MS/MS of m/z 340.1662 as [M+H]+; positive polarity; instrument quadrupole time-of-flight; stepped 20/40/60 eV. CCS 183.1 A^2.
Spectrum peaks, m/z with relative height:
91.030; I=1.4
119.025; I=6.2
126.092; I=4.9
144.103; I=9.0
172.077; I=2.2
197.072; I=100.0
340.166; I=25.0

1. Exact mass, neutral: 339.1583
2. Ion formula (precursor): C19H22N3O3+
3. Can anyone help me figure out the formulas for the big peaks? 197.072 C12H9N2O+, 144.103 C7H14NO2+, 126.092 C7H12NO+, 119.025 C6H3N2O+
4. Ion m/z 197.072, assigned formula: C12H9N2O+
5. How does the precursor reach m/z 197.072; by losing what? C7H13NO2
6. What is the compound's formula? C19H21N3O3
7. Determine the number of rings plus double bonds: 11
8. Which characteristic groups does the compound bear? carboxylic acid; urea; benzene ring; pyridine; piperidine
9. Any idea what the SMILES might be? O=C(O)CC1CCCN(C(=O)Nc2ccnc(-c3ccccc3)c2)C1
